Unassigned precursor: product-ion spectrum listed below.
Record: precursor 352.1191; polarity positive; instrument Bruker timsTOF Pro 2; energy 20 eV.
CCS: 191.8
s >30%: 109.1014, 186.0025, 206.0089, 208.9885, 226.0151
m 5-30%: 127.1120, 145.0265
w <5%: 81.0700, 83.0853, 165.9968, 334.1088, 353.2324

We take [M+H]+, so the intact neutral weighs 352.1191 - 1.0073 = 351.1118 Da.
Mass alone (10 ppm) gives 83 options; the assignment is C15H20F3NO3S, error +0.6 ppm, RDBE 5.
Here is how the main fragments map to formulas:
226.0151 C7H7F3NO2S+, loss of C8H14O
208.9885 C7H4F3O2S+, loss of C8H17NO
145.0265 C7H4F3+, loss of C8H17NO3S
127.1120 C8H15O+, loss of C7H6F3NO2S
109.1014 C8H13+, loss of C7H8F3NO3S
Proposed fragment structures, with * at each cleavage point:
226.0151 *NS(=O)(=O)c1ccccc1C(F)(F)F
208.9885 *S(=O)(=O)c1ccccc1C(F)(F)F
145.0265 *c1ccccc1C(F)(F)F
127.1120 *C1CCCCCC1CO
Output: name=N-[2-(hydroxymethyl)cycloheptyl]-2-(trifluoromethyl)benzene-1-sulfonamide; formula=C15H20F3NO3S; smiles=O=S(=O)(NC1CCCCCC1CO)c1ccccc1C(F)(F)F
